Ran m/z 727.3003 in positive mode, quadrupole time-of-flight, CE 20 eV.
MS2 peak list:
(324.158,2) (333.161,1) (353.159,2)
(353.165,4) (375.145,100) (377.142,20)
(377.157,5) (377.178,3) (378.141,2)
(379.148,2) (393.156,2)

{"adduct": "[2M+Na]+", "formula": "C18H25ClN2O3"}
